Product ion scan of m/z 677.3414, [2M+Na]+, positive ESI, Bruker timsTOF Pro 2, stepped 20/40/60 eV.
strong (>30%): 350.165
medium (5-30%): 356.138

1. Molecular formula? C16H23F2N3O2
